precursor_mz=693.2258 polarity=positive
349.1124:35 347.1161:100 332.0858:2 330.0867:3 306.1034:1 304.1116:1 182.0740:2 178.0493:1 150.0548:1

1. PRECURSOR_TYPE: [2M+H]+
2. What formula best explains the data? C18H19ClN2O3
3. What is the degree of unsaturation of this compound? 10
4. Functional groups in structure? amide, benzene ring, aryl chloride
5. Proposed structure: NC(=O)c1ccc(OCC(=O)NCCCc2ccc(Cl)cc2)cc1
6. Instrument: Bruker timsTOF Pro 2
7. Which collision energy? 40 eV
8. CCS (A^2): 249.0
